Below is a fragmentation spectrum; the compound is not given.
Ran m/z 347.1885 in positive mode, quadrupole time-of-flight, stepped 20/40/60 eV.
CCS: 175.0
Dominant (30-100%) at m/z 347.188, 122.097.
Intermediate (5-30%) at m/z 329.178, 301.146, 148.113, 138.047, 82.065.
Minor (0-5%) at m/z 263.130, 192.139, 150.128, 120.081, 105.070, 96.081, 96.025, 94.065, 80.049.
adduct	[M+H]+
formula	C18H23FN4O2
smiles	OC1(CN2CCC(Cc3nc(-c4ccc(F)cn4)no3)CC2)CCC1
